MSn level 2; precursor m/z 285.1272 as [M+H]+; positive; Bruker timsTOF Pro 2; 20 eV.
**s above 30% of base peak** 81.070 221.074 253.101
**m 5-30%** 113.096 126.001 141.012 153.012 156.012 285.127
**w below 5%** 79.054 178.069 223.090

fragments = 253.101 C12H17N2O2S+; 221.074 C11H13N2OS+; 156.012 C6H6NO2S+; 153.012 C6H5N2OS+; 141.012 C5H5N2OS+; 126.001 C5H4NOS+; 113.096 C7H13O+; 81.070 C6H9+
formula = C13H20N2O3S
rdbe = 5
groups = amide; methoxy; thiazole
smiles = COCc1ncsc1C(=O)NC1CCCCC1OC
